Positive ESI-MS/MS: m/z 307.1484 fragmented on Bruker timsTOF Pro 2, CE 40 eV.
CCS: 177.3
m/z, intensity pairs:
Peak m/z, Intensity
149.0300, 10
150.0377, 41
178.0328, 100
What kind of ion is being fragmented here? [M+H]+
Which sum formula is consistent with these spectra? C16H22N2O2S
Substructures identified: alcohol; tertiary amine; benzene ring; piperidine; thiazole
Structure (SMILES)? Cn1c(=O)sc2cc(CN3CCC(C)(CO)CC3)ccc21
Name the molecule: 6-{[4-(hydroxymethyl)-4-methylpiperidin-1-yl]methyl}-3-methyl-2,3-dihydro-1,3-benzothiazol-2-one
